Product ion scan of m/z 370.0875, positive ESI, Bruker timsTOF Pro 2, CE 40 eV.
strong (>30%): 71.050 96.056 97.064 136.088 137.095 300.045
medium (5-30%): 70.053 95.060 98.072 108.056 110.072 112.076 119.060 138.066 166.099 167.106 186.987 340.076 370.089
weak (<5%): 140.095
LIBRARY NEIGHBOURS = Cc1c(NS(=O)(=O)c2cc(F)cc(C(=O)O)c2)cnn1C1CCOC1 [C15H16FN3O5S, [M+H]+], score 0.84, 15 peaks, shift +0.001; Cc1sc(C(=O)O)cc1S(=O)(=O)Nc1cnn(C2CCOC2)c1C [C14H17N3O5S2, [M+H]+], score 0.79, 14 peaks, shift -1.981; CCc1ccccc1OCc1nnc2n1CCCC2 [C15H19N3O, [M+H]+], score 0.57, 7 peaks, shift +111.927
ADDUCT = [M+H]+
NEUTRAL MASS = 369.0795
FORMULA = C15H16FN3O5S
SMILES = Cc1c(NS(=O)(=O)c2ccc(C(=O)O)cc2F)cnn1C1CCOC1
NAME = 3-fluoro-4-{[5-methyl-1-(oxolan-3-yl)-1H-pyrazol-4-yl]sulfamoyl}benzoic acid
